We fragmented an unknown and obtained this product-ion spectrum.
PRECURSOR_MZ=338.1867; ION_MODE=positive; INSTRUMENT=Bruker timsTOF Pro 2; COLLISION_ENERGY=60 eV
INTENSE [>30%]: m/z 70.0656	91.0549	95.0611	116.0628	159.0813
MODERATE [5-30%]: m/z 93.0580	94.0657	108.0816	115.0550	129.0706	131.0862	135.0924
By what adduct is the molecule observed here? [M+H]+. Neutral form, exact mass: 337.1790. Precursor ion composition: C20H24N3O2+. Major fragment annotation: 159.0813 C11H11O+, 131.0862 C10H11+, 116.0628 C9H8+, 95.0611 C5H7N2+, 70.0656 C4H8N+. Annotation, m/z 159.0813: C11H11O+. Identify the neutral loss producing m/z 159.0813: C9H13N3O. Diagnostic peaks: 70.0656 = pyrrolinium (proline/pyrrolidine immonium). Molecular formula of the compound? C20H23N3O2. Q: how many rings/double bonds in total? 11. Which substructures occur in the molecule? amide; benzene ring; pyrrolidine; furan; pyrazole. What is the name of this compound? 2-(6,7-dimethyl-1-benzofuran-3-yl)-1-[2-(1-methyl-1H-pyrazol-4-yl)pyrrolidin-1-yl]ethan-1-one. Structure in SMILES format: C1CCN(C(=O)Cc2coc3c(C)c(C)ccc23)C1c1cnn(C)c1.
